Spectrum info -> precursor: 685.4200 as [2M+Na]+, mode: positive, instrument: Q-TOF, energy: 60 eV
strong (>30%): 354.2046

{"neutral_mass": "331.2147", "formula": "C20H29NO3", "fragments": "354.2046 C20H29NNaO3+"}
